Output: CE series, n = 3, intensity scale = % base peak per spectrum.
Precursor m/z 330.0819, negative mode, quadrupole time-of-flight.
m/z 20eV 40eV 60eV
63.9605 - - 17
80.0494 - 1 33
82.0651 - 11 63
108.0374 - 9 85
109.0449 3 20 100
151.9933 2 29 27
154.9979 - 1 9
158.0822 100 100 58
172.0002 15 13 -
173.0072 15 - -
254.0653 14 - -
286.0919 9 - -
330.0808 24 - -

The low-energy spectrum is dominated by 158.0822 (C7H12NO3-), the high-energy spectrum by 109.0449 (C7H6F-).
{"adduct": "[M-H]-", "formula": "C14H18FNO5S", "smiles": "COCC1(C(=O)O)CCCN1S(=O)(=O)Cc1ccccc1F"}
